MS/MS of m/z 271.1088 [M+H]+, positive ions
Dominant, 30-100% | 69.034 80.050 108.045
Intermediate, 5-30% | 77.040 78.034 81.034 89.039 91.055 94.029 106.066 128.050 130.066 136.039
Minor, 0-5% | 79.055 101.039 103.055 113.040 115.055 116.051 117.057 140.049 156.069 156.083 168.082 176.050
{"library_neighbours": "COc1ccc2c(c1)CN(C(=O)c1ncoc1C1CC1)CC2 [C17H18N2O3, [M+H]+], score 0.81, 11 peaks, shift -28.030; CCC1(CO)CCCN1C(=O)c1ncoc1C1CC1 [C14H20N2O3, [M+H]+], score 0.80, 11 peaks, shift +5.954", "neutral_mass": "270.1004", "formula": "C15H14N2O3", "fragments": "108.045 C6H6NO+; 80.050 C5H6N+; 78.034 C5H4N+", "diagnostic_ions": "91.055 = benzyl/tropylium, 77.040 = phenyl", "groups": "amide, benzene ring", "smiles": "c1(C(=O)Nc2ccc3c(c2)COC3)ncoc1C1CC1", "name": "5-cyclopropyl-N-(1,3-dihydro-2-benzofuran-5-yl)-1,3-oxazole-4-carboxamide", "instrument": "Bruker timsTOF Pro 2", "collision_energy": "60 eV", "ccs": "164.8"}
